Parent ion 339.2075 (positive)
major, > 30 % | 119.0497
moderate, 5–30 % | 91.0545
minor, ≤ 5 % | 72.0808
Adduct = [M+H]+
Formula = C21H26N2O2
Fragments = 119.0497 C8H7O+, 91.0545 C7H7+
Diagnostic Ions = 91.0545 = benzyl/tropylium
Smiles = Cc1ccccc1C(=O)NCC(c1ccc(OC)cc1)N1CCCC1
Name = N-[2-(4-methoxyphenyl)-2-(pyrrolidin-1-yl)ethyl]-2-methylbenzamide
Instrument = Bruker timsTOF Pro 2
Collision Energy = 40 eV
Ccs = 185.5
